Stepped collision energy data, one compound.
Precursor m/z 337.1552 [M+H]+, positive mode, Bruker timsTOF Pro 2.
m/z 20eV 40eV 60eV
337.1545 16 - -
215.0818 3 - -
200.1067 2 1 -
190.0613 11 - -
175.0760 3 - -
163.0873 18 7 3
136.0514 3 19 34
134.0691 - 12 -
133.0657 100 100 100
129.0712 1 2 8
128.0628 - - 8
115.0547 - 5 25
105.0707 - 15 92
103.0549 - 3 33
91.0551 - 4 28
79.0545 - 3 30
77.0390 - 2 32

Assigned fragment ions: 163.0873 C9H11N2O+, 133.0657 C9H9O+, 115.0547 C9H7+, 105.0707 C8H9+, 103.0549 C8H7+, 91.0551 C7H7+, 79.0545 C6H7+, 77.0390 C6H5+. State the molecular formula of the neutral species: C20H20N2O3. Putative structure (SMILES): O=C(CC1OCCc2ccccc21)Nc1ccc2c(c1)CCC(=O)N2.
